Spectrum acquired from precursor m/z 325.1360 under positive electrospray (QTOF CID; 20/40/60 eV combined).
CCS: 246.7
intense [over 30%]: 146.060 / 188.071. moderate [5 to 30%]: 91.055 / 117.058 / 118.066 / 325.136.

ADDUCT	[M+H]+
FORMULA	C16H18F2N2O3
SMILES	c1cc(C(=O)N2CC(F)(F)CC2CO)cc2c1N(C(C)=O)CC2
